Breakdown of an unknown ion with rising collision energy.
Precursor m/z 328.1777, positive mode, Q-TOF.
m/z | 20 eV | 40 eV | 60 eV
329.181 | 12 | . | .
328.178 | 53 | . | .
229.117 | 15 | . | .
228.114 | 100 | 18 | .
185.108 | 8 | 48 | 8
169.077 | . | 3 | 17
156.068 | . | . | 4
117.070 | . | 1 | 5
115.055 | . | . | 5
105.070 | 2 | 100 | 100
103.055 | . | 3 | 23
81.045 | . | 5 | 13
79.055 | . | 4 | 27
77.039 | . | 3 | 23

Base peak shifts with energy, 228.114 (C13H14N3O+) first, then 105.070 (C8H9+) at the top of the ramp.
ADDUCT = [M+H]+
FRAGMENTS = 228.114 C13H14N3O+; 185.108 C12H13N2+; 169.077 C11H9N2+; 105.070 C8H9+; 103.055 C8H7+; 81.045 C4H5N2+; 79.055 C6H7+; 77.039 C6H5+
FORMULA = C17H21N5O2
SMILES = O=C1CN(C(=O)NCc2nccn2CCc2ccccc2)CCN1
NAME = 3-oxo-N-{[1-(2-phenylethyl)-1H-imidazol-2-yl]methyl}piperazine-1-carboxamide
